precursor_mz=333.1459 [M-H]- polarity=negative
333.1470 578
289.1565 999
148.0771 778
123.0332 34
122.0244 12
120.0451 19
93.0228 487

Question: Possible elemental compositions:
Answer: C23H20F2 (-0.4 ppm), C17H22N2O5 (+0.9 ppm), C12H25F3N2O3S (-1.9 ppm), C12H22F4N2O4 (+4.8 ppm), C12H20F2N6O3 (-9.9 ppm); 50 CHNOPSFCl formulas within 10 ppm
Question: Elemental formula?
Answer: C17H22N2O5
Question: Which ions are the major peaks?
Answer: 289.1565 C16H21N2O3-, 148.0771 C9H10NO-, 123.0332 C6H5NO2-, 93.0228 C5H3NO-
Question: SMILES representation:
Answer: C1CCC1Oc1cc(C(=O)NC(C(=O)O)C2CCCOC2)ccn1
Question: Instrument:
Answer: Bruker timsTOF Pro 2
Question: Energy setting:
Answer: 20/40/60 eV combined
Question: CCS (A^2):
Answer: 191.2
